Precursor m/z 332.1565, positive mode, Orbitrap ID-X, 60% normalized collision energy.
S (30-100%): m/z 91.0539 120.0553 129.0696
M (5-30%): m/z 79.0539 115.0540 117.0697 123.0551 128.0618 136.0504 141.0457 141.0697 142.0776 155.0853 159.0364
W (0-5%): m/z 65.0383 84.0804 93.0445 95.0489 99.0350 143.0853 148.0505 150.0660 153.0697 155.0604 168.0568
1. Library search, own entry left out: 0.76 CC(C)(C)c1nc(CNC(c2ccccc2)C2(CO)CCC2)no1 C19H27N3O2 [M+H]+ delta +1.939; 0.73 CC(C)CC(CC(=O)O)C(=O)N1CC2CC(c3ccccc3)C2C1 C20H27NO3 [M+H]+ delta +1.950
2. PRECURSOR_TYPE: [M+H]+
3. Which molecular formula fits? C18H19F2N3O
4. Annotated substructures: amide; benzene ring; pyrazole
5. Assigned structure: Cn1cc(C(=O)N2CC3(CC(c4ccccc4)C3)C2)c(C(F)F)n1
6. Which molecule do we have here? 2-[3-(difluoromethyl)-1-methyl-1H-pyrazole-4-carbonyl]-6-phenyl-2-azaspiro[3.3]heptane
